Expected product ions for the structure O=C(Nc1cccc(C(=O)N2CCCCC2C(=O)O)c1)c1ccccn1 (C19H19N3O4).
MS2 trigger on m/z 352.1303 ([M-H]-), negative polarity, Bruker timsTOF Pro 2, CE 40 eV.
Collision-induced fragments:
[103.030,40] | [110.060,10] | [159.053,13] | [159.057,6] | [184.078,6] | [195.056,5] | [196.064,32] | [197.070,22] | [199.087,21] | [201.103,61] | [227.084,22] | [229.098,20] | [278.126,11] | [280.147,23] | [306.122,95] | [308.141,100]
